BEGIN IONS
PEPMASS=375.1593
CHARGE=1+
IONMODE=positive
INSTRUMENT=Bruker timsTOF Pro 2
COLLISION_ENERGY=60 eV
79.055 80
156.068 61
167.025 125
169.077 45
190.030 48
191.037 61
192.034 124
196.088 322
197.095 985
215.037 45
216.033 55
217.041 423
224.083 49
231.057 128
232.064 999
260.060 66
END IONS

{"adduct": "[M+H]+", "formula": "C19H23ClN4O2", "smiles": "Cc1cc(C)nc(Nc2ccc(Cl)c(C(=O)NCCC3CC(O)C3)c2)n1"}
